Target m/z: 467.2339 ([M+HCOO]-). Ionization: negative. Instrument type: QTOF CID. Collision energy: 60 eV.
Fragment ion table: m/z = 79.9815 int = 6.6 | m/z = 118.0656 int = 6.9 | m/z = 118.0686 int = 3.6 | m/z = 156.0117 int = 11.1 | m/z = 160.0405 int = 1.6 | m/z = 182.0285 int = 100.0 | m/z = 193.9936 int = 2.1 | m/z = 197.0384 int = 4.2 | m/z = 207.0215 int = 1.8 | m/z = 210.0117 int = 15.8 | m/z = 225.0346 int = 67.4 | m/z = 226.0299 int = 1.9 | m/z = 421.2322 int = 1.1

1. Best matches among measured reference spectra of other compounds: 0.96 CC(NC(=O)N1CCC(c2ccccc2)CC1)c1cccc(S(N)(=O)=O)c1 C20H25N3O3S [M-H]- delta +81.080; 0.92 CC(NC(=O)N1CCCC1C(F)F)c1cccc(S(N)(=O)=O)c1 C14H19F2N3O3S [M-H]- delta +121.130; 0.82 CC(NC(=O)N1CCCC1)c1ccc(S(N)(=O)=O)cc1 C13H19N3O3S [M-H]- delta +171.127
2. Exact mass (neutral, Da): 422.2352
3. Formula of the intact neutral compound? C21H34N4O3S
4. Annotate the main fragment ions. 197.0384 C8H9N2O2S-, 182.0285 C8H8NO2S-, 156.0117 C6H6NO2S-, 118.0656 C8H8N-, 79.9815 H2NO2S-
5. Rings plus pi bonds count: 7
6. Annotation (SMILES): c1(S(N)(=O)=O)cccc(C(C)NC(=O)N2CCCN(CC3CCCCC3)CC2)c1
7. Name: 4-(cyclohexylmethyl)-N-[1-(3-sulfamoylphenyl)ethyl]-1,4-diazepane-1-carboxamide
